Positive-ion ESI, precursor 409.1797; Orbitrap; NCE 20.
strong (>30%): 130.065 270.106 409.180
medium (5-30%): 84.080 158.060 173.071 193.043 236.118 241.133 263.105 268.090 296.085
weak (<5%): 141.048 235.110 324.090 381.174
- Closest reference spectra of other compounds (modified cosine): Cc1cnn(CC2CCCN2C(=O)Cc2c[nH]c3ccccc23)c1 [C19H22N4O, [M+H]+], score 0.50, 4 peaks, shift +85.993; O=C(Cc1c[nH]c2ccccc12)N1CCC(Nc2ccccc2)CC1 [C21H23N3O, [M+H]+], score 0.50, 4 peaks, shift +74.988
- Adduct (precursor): [M+H]+
- Calculate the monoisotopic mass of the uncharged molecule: 408.1732
- Possible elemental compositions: C20H28N2O5S (+1.3 ppm), C21H24N6OS (-2.0 ppm), C15H26ClF5N4O (+2.2 ppm), C14H26F5N4O2P (+2.6 ppm), C12H23F2N10O2P (+3.2 ppm); 69 CHNOPSFCl formulas within 5 ppm
- What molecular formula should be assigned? C21H24N6OS
- Peak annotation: 141.048 C6H9N2S+, 84.080 C5H10N+
- Structural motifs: amide; thioether; benzene ring; pyrimidine
- Inferred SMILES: Cc1cc(C)nc(SCc2c(C(=O)NC3CCCC3)nnn2-c2ccccc2)n1
